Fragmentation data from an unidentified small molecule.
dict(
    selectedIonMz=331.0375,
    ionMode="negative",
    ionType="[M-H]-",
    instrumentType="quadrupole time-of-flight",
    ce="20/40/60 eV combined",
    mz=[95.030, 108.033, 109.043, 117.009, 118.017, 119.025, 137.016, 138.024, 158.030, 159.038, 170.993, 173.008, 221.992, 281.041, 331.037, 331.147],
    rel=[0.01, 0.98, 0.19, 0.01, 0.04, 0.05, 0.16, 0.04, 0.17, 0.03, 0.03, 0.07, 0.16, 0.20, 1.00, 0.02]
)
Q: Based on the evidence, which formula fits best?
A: C13H11F3N2O3S
Q: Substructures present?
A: aniline nitrogen, sulfonamide, benzene ring, pyridine, aryl fluoride
Q: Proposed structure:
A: c1(NS(=O)(=O)Cc2cccc(F)c2)ncccc1OC(F)F
Q: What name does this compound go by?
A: N-[3-(difluoromethoxy)pyridin-2-yl]-1-(3-fluorophenyl)methanesulfonamide
